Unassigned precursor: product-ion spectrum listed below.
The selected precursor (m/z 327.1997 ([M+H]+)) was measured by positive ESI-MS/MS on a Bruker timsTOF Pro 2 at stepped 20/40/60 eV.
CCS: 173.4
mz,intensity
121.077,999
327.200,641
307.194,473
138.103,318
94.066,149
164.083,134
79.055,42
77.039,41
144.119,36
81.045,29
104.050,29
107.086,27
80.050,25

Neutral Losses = FH (hydrogen fluoride) to 307.194
Formula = C16H24F2N4O
Smiles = O=C(NCCC1CCC(F)(F)CC1)NC1CCc2[nH]ncc2C1
